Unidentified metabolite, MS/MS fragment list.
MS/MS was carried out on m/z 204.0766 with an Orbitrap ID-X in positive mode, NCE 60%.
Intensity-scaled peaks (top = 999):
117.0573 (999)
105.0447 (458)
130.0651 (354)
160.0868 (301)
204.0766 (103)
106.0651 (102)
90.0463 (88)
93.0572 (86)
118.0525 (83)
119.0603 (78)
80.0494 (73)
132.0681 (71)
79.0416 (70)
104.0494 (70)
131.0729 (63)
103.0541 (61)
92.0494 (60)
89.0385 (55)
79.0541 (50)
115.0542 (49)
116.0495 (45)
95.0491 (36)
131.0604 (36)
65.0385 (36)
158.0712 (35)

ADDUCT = [M+H]+
FORMULA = C10H9N3O2
GROUPS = carboxylic acid; pyridine; pyrazole
SMILES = Cn1nc(-c2ccncc2)cc1C(=O)O
NAME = 1-methyl-3-(pyridin-4-yl)-1H-pyrazole-5-carboxylic acid
